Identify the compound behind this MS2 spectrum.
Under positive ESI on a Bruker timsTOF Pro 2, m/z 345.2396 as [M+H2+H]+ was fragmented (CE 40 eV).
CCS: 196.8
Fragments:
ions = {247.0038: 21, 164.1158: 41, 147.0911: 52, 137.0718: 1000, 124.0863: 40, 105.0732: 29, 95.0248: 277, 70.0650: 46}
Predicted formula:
C18H26N6O
Best-matching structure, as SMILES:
Cc1ccc(N(C)C2CCN(C(=O)c3cnn(C(C)C)c3)CC2)nn1
